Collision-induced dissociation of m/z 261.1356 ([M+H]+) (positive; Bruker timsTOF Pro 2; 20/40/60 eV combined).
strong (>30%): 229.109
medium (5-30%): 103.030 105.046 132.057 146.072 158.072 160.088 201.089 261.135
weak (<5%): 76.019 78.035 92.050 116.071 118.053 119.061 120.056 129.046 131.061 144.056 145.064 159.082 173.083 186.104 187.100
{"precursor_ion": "C13H17N4O2+", "neutral_losses": "CH4O (methanol) to 229.109, C3H6O2 (C3H6O2 (methyl acetate or propionic acid)) to 187.100", "formula": "C13H16N4O2", "groups": "methoxy, aniline nitrogen, nitrile, carbamate, pyridine", "smiles": "COC(=O)N1CCCN(c2ncccc2C#N)CC1"}
